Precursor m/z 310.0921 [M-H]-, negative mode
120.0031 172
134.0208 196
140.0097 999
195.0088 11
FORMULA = C15H18FNO3S
PRECURSOR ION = C15H17FNO3S-
GROUPS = carboxylic acid; amide; thioether; benzene ring; piperidine; aryl fluoride
SMILES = CSCc1cc(C(=O)N2CCC(C(=O)O)CC2)ccc1F
NAME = 1-{4-fluoro-3-[(methylsulfanyl)methyl]benzoyl}piperidine-4-carboxylic acid
INSTRUMENT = Bruker timsTOF Pro 2
COLLISION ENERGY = 60 eV
CCS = 196.4
